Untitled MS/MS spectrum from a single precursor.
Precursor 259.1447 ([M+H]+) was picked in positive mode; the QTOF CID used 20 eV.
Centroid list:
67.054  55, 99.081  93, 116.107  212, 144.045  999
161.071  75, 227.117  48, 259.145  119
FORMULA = C15H18N2O2
SMILES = COCC(NC(=O)c1c[nH]c2ccccc12)C1CC1
